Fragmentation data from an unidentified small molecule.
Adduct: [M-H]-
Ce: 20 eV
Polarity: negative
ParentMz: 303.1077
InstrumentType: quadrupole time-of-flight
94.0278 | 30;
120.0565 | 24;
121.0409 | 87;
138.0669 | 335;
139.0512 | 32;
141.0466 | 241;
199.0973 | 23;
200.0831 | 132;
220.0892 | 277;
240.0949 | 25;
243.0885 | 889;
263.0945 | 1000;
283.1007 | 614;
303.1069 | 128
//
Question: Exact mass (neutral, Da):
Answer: 304.1147
Question: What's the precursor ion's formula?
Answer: C12H14F3N4O2-
Question: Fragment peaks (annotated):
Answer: 283.1007 C12H13F2N4O2-, 263.0945 C12H12FN4O2-, 243.0885 C12H11N4O2-
Question: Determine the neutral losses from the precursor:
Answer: FH (hydrogen fluoride) to 283.1007
Question: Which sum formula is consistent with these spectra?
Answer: C12H15F3N4O2
Question: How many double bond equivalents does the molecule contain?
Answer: 6
Question: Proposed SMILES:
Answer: CCc1cc(C(=O)N2CC(C(N)=O)C(C(F)(F)F)C2)[nH]n1
